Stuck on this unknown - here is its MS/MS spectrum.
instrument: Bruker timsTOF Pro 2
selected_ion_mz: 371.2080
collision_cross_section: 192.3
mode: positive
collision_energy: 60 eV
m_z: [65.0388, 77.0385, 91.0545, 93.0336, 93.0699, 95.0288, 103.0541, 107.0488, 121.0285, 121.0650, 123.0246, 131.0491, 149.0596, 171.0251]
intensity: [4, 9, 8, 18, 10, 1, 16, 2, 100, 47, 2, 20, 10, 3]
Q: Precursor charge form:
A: [M+H]+
Q: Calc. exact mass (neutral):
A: 370.2005
Q: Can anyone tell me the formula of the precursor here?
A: C20H27N4O3+
Q: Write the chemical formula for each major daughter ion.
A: 131.0491 C9H7O+, 121.0650 C8H9O+, 121.0285 C7H5O2+, 103.0541 C8H7+, 93.0699 C7H9+, 93.0336 C6H5O+, 91.0545 C7H7+, 77.0385 C6H5+
Q: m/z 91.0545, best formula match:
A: C7H7+
Q: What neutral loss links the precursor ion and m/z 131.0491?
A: C11H20N4O2
Q: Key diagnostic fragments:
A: 77.0385 = phenyl
Q: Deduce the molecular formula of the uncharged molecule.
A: C20H26N4O3
Q: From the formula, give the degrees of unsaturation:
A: 10
Q: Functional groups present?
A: amide, tertiary amine, benzene ring, piperazine
Q: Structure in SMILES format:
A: CCOc1ccccc1C(=O)N1CCN(C(C)c2nc(C3CC3)no2)CC1
